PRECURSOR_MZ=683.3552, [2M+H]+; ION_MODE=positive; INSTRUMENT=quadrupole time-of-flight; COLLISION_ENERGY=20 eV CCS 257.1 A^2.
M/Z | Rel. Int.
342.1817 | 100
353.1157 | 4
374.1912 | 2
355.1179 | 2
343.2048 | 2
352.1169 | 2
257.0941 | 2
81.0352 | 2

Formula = C19H23N3O3
Smiles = NC(=O)NCc1ccc(C(=O)N(Cc2ccco2)C2CCCC2)cc1
